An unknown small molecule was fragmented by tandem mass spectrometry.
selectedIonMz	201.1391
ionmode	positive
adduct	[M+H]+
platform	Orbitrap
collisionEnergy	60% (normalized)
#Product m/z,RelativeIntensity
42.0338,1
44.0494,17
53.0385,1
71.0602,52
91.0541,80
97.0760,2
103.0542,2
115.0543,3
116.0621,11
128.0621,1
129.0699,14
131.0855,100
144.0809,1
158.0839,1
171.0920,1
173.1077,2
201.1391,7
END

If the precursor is [M+H]+, then M = 201.1391 - 1.0073 = 200.1318 Da.
My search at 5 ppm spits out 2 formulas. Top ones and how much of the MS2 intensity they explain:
C13H16N2 +2.4 ppm, 100%
C10H17FN2O -3.3 ppm, 25%
We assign C13H16N2, which fits the MS/MS peaks best (+2.4 ppm; RDBE = 7).
Fragments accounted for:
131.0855 C10H11+, loss of C3H6N2
129.0699 C10H9+, loss of C3H8N2
116.0621 C9H8+, loss of C4H9N2
115.0543 C9H7+, loss of C4H10N2
91.0541 C7H7+, loss of C6H10N2; benzyl/tropylium
71.0602 C3H7N2+, loss of C10H10
44.0494 C2H6N+, loss of C11H11N
Output: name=Lopac-T-4264; formula=C13H16N2; smiles=c1ccc2c(c1)CCCC2C1=NCCN1
